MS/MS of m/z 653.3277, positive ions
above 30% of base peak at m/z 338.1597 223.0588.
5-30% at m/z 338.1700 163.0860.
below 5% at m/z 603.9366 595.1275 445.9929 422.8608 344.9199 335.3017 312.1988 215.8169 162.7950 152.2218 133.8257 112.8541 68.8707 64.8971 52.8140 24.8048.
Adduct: [2M+Na]+
Formula: C16H21N5O2
Precursor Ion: C32H42N10NaO4+
Smiles: CCC1COCCN1C(=O)NCc1cn(-c2ccccc2)nn1
Instrument: Bruker timsTOF Pro 2
Collision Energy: 60 eV
Ccs: 259.5
